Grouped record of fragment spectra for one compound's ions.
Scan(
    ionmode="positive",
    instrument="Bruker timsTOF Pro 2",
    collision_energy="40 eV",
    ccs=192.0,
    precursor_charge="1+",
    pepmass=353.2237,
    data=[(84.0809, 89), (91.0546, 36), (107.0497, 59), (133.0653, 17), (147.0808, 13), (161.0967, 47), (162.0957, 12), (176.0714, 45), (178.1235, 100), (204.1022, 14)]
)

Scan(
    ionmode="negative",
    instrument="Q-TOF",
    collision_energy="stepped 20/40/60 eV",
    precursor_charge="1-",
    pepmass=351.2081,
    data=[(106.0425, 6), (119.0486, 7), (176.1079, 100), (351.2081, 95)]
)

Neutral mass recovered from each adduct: 352.2164 from 353.2237 as [M+H]+; 352.2154 from 351.2081 as [M-H]-.
Top-ranked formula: C22H28N2O2. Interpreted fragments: from the [M+H]+ precursor, 178.1235 C11H16NO+, 176.0714 C10H10NO2+, 161.0967 C11H13O+, 107.0497 C7H7O+, 84.0809 C5H10N+. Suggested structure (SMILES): CC(CCc1ccccc1)NC(=O)N1CCC(c2ccc(O)cc2)CC1.
